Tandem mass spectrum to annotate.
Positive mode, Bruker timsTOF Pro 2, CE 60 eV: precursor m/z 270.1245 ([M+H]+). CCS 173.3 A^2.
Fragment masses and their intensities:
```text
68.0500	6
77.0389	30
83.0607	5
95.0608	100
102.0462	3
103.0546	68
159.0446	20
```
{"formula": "C15H15N3O2", "groups": "amide; benzene ring; furan; pyrazole", "smiles": "Cc1ccc2oc(C(=O)NCc3cnn(C)c3)cc2c1"}
